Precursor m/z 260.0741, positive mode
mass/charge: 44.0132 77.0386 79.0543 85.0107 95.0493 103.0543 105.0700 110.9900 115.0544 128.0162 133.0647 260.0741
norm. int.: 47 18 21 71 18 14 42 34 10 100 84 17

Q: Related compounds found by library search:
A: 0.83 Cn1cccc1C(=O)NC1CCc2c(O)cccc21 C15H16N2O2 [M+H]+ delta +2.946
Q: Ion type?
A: [M+H]+
Q: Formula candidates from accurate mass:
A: C14H13NO2S (+0.5 ppm), C12H7F2N5 (-0.5 ppm), C6H15ClFN5OS (-0.6 ppm), C9H8F3N5O (-4.9 ppm); 12 CHNOPSFCl formulas within 5 ppm
Q: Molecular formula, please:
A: C14H13NO2S
Q: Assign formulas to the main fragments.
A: 133.0647 C9H9O+, 128.0162 C5H6NOS+, 105.0700 C8H9+, 85.0107 C4H5S+, 44.0132 CH2NO+
Q: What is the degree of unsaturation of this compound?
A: 9
Q: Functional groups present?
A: amide, alcohol, benzene ring, thiophene
Q: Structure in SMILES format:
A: O=C(NC1c2ccccc2CC1O)c1ccsc1
Q: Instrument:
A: Orbitrap ID-X, MSn scans merged into one pseudo-MS2
Q: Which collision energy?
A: NCE 15/20/40/60 merged
